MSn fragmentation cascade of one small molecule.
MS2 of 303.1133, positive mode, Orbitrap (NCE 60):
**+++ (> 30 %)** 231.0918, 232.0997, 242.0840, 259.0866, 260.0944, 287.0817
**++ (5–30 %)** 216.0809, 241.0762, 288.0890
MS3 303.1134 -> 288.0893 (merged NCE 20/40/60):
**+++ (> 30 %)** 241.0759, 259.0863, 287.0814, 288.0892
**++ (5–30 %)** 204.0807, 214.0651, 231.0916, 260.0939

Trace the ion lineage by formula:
C19H15N2O2+ -(CH3)-> C18H12N2O2+
How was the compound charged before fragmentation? [M+H]+. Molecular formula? C19H14N2O2. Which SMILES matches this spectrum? COc1nc2c(c(-c3ccco3)c1C#N)CCc1ccccc1-2.
